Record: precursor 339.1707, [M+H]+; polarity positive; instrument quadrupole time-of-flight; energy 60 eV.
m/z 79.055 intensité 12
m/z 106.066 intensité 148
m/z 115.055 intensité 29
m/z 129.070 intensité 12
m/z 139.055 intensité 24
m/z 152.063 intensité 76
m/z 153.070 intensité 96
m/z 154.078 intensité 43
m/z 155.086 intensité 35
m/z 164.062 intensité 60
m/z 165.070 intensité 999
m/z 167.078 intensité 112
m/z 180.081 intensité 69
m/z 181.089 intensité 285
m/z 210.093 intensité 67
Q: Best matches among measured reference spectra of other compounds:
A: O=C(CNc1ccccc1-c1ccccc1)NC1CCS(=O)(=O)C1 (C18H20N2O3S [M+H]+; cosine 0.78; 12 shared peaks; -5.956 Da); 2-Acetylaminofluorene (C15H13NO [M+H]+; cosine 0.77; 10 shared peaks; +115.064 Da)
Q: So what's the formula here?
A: C20H22N2O3
Q: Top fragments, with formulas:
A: 210.093 C14H12NO+; 181.089 C13H11N+; 180.081 C13H10N+; 165.070 C13H9+; 164.062 C13H8+; 153.070 C12H9+; 152.063 C12H8+; 106.066 C7H8N+
Q: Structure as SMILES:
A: N(C(=O)c1cccc(-c2ccc(CN)cc2)c1)C1CCC(C(=O)O)C1
